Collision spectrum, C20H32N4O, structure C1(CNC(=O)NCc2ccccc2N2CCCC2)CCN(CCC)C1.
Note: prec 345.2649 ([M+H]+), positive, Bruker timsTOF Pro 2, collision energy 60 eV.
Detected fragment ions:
82.066[12] (C5H8N+); 91.055[28] (C7H7+); 118.066[35] (C8H8N+); 124.112[16] (C8H14N+); 127.087[12] (C6H11N2O+); 158.097[11] (C11H12N+); 160.113[100] (C11H14N+); 169.134[40] (C9H17N2O+)
